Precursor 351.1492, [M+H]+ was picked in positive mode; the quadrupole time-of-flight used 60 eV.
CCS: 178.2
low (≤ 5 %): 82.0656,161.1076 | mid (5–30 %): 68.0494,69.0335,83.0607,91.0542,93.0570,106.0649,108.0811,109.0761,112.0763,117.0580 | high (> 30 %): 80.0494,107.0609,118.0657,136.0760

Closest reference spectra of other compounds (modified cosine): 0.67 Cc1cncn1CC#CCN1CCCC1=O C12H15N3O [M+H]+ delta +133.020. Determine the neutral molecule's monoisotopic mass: 350.1413. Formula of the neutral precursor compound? C16H22N4O3S. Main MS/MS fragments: 136.0760 C8H10NO+, 118.0657 C8H8N+, 112.0763 C6H10NO+, 109.0761 C6H9N2+, 107.0609 C6H7N2+, 80.0494 C5H6N+, 69.0335 C4H5O+, 68.0494 C4H6N+. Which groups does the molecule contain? amide, sulfone, pyrazole. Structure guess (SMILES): Cn1cc(C2CS(=O)(=O)CCN2C(=O)CCCn2cccc2)cn1.
